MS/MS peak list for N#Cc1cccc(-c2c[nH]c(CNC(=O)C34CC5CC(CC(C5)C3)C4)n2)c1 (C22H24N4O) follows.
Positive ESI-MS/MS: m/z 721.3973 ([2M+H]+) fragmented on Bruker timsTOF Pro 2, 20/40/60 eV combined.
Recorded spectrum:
361.2023 = 100 "C22H25N4O+"
135.1188 = 17 "C10H15+"
Ion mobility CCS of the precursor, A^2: 271.4
